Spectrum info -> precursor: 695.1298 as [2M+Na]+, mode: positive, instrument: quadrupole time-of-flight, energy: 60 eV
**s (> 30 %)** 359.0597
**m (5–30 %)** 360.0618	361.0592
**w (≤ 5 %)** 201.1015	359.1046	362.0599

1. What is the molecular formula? C16H17ClN2O2S
2. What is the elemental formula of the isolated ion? C32H34Cl2N4NaO4S2+
